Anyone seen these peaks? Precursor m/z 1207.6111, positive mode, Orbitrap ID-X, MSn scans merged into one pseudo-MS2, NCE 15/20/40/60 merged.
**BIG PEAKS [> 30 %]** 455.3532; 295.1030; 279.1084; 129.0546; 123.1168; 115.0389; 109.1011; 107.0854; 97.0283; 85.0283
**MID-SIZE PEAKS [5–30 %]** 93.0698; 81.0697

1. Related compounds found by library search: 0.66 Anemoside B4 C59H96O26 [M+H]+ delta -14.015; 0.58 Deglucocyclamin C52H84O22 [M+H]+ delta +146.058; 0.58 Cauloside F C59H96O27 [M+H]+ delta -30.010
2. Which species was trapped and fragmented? [M+H]+
3. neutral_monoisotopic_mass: 1206.6033
4. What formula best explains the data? C58H94O26
5. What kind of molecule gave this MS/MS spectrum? Triterpenoids
6. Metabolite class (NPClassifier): Terpenoids > Triterpenoids > Oleanane triterpenoids
7. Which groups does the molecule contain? alcohol; glycoside; steroid-type tetracycle
8. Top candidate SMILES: CC(C)=CC1CC(C)(O)C2C3CCC4C5(C)CCC(OC6OCC(O)C(OC7OC(COC8OC(CO)C(O)C(O)C8O)C(O)C(O)C7OC7OCC(O)C(O)C7O)C6OC6OC(C)C(O)C(O)C6O)C(C)(C)C5CCC4(C)C34COC2(C4)O1
9. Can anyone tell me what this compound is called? Jujuboside A
10. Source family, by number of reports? Rhamnaceae
